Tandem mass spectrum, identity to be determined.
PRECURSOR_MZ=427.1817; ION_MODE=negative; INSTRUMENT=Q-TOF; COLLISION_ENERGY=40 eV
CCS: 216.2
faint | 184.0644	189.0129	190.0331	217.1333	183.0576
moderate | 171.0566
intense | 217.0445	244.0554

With [M-H]- as the ion type, we get M = 427.1817 + 1.0073 = 428.1890.
Taking C22H28N4O3S from the 143 candidates at 10 ppm (+1.8 ppm error, RDBE 11).
Here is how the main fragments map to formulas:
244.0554 C12H10N3OS-, loss of C10H17NO2
217.0445 C11H9N2OS-, loss of C11H18N2O2
Matched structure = 1-[2-methyl-2-(oxan-4-yl)propyl]-3-[4-(2-oxo-1,2,3,4-tetrahydroquinolin-6-yl)-1,3-thiazol-2-yl]urea, C22H28N4O3S, CC(C)(CNC(=O)Nc1nc(-c2ccc3c(c2)CCC(=O)N3)cs1)C1CCOCC1
